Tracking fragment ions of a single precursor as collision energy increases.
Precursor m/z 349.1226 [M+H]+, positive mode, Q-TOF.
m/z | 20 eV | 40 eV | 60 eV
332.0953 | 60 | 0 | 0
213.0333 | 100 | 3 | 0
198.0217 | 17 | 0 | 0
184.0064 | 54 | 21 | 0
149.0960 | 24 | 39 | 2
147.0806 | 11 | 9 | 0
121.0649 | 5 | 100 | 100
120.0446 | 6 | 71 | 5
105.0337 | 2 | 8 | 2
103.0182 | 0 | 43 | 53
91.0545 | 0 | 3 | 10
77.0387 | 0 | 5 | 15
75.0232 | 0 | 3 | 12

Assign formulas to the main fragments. 332.0953 C17H18NO4S+, 198.0217 C8H8NO3S+, 184.0064 C7H6NO3S+, 149.0960 C10H13O+, 147.0806 C10H11O+, 121.0649 C8H9O+, 120.0446 C7H6NO+, 103.0182 C7H3O+. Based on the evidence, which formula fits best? C17H20N2O4S. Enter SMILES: CCOc1ccc(CNS(=O)(=O)c2ccc(C(N)=O)cc2)cc1C.
